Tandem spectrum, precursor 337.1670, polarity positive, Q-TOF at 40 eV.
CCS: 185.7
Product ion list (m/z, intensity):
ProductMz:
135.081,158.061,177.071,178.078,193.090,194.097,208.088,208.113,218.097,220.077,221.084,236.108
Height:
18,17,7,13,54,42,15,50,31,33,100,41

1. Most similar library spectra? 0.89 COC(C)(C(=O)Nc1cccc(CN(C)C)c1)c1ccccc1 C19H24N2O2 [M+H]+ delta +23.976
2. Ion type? [M+H]+
3. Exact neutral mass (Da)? 336.1586
4. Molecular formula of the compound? C19H20N4O2
5. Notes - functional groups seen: amide, methoxy, benzene ring
6. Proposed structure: COC(C)(C(=O)Nc1cccc(Cn2cncn2)c1)c1ccccc1
7. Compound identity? 2-methoxy-2-phenyl-N-{3-[(1H-1,2,4-triazol-1-yl)methyl]phenyl}propanamide
